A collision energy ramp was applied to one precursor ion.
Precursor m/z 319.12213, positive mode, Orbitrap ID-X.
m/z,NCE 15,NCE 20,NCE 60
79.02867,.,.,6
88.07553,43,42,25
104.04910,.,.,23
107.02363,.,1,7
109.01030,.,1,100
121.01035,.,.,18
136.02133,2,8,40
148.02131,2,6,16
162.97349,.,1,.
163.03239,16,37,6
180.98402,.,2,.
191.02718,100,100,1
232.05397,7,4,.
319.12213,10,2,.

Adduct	[M+H]+
Formula	C15H18N4O2S
Smiles	Cc1nc(C#N)c(NCC(c2cccs2)N2CCOCC2)o1
